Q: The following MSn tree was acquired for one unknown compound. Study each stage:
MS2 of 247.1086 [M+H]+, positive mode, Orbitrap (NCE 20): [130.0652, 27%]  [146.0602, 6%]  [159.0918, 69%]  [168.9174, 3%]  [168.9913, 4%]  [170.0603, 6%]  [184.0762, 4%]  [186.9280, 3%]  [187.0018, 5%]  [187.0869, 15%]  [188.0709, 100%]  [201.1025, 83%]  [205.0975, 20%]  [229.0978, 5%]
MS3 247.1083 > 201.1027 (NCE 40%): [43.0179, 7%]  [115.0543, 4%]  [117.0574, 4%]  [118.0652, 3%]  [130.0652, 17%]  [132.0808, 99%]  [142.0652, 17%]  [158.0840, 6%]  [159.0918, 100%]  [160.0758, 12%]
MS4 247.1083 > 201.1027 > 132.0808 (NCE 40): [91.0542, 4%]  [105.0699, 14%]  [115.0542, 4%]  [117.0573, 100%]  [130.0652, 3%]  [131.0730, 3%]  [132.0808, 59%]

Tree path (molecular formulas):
C13H15N2O3+ -(CH2O2)-> C12H13N2O+ -(C3H3NO)-> C9H10N+
What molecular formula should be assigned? C13H14N2O3
Which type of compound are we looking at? Amino acids, peptides, and analogues
Identify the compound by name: N-Acetyl-L-tryptophan
Structure, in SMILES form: CC(=O)NC(Cc1c[nH]c2ccccc12)C(=O)O
